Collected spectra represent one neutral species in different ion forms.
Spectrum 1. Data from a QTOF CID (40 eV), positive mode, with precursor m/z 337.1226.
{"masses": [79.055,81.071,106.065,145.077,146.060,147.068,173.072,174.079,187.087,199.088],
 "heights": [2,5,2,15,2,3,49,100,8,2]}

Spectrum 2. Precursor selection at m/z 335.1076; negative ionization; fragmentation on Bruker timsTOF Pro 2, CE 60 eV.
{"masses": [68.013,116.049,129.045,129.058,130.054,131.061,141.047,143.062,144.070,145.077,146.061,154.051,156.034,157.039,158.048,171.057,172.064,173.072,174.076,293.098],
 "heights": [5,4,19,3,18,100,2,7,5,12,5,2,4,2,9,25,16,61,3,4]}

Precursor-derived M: 336.1153 from 337.1226 as [M+H]+, 336.1149 from 335.1076 as [M-H]-.
Which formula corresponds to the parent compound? C16H20N2O4S. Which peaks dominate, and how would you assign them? from the [M-H]- precursor, 173.072 C10H9N2O-; 171.057 C10H7N2O-; 131.061 C8H7N2-; 130.054 C8H6N2-; 129.045 C8H5N2-. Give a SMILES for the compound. Cc1ccc(NS(=O)(=O)CC2CCCCO2)cc1-c1ncco1. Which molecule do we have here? N-[4-methyl-3-(1,3-oxazol-2-yl)phenyl]-1-(oxan-2-yl)methanesulfonamide.
